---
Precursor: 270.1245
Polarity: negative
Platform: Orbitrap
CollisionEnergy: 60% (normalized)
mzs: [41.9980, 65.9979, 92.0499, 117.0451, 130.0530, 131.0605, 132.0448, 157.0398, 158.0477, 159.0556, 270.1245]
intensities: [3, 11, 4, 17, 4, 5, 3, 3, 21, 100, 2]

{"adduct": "[M-H]-", "neutral_mass": "271.1321", "candidate_formulas": "C15H17N3O2 (-1.1 ppm), C7H21N5O4S (+1.3 ppm), C10H17F4N3O (+3.7 ppm), C10H20F3N3S (-4.5 ppm); 10 CHNOPSFCl formulas within 5 ppm", "formula": "C15H17N3O2", "diagnostic_ions": "41.9980 = cyanate", "smiles": "O=C(CC1CCNC1)Nc1cccc(-c2cnco2)c1"}
